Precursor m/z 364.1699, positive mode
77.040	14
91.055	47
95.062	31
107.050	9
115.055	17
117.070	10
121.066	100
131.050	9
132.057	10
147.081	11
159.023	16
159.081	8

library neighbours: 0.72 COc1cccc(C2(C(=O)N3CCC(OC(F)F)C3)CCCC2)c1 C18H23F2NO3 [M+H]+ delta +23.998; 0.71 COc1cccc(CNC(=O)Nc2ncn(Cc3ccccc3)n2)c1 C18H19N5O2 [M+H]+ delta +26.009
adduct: [M+H]+
candidate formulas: C12H24F3N3O6 (+2.5 ppm), C18H25N3O3S (+2.6 ppm), C17H28Cl2FN3 (-5.0 ppm), C13H29ClF2N3O2P (-7.6 ppm), C14H29Cl2F2N3O (-8.1 ppm); 63 CHNOPSFCl formulas within 10 ppm
formula: C18H25N3O3S
precursor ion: C18H26N3O3S+
smiles: C1CCCC(c2ccc(OC)cc2)N(S(=O)(=O)c2cn(C)c(C)n2)C1
name: 1-[(1,2-dimethyl-1H-imidazol-4-yl)sulfonyl]-2-(4-methoxyphenyl)azepane
instrument: Bruker timsTOF Pro 2
collision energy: 60 eV
ccs: 180.3
